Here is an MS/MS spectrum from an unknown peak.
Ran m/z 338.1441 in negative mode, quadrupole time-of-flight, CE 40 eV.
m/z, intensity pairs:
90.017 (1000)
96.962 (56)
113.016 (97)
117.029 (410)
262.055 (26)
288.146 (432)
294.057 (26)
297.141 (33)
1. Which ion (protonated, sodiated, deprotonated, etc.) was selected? [M-H]-
2. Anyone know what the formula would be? C15H19F2N5O2
3. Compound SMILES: COCCn1ncc2c1C(NC(=O)c1ccnn1C(F)F)CCC2
4. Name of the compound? 1-(difluoromethyl)-N-[1-(2-methoxyethyl)-4,5,6,7-tetrahydro-1H-indazol-7-yl]-1H-pyrazole-5-carboxamide
